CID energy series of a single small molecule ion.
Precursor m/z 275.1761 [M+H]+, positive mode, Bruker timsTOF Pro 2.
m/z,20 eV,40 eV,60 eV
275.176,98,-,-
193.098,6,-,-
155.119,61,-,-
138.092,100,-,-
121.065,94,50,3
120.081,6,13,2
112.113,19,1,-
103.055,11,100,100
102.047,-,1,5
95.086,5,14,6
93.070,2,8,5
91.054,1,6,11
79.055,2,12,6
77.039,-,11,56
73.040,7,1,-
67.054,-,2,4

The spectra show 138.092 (C8H12NO+) as the strongest signal at low energy, with 103.055 (C8H7+) taking its place at high energy.
Write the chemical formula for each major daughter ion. 155.119 C8H15N2O+; 138.092 C8H12NO+; 121.065 C8H9O+; 120.081 C8H10N+; 112.113 C7H14N+; 103.055 C8H7+; 95.086 C7H11+; 91.054 C7H7+. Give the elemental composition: C16H22N2O2. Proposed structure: C1C=C(CCNC(=O)NC(CO)c2ccccc2)CC1.
